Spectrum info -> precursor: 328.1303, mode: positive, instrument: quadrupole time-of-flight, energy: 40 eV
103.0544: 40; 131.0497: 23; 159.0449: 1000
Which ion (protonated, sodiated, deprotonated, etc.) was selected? [M+H]+
Candidate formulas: C10H23ClN5O3P (+1.0 ppm), C17H17N3O4 (+3.4 ppm), C16H20F2NO2P (+9.3 ppm), C14H19ClFN5O (-9.8 ppm); 49 CHNOPSFCl formulas within 10 ppm
Provide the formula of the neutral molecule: C17H17N3O4
Which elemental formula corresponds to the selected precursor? C17H18N3O4+
Annotate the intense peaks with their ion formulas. 159.0449 C10H7O2+; 103.0544 C8H7+
Propose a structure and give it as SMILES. Cc1nc(C2COCCN2C(=O)c2c(C)oc3ccccc23)no1
